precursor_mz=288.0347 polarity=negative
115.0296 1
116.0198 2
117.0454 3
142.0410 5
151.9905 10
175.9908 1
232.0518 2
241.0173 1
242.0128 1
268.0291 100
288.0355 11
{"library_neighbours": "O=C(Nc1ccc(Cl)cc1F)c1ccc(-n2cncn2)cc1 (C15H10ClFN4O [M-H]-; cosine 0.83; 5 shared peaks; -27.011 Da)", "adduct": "[M-H]-", "formula": "C14H9ClFN3O", "groups": "amide; benzene ring; pyridine; imidazole; aryl fluoride; aryl chloride", "smiles": "O=C(Nc1cc(Cl)ccc1F)c1ccc2nccn2c1", "instrument": "Bruker timsTOF Pro 2", "collision_energy": "stepped 20/40/60 eV", "ccs": "162.1"}
